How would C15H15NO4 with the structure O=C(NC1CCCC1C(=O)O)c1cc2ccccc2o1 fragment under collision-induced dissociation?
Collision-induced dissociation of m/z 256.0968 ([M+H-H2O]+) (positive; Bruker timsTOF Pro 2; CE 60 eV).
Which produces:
145.0293 293
95.0496 645
91.0537 31
89.0388 999
67.0546 366
65.0393 194
CCS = 156.0
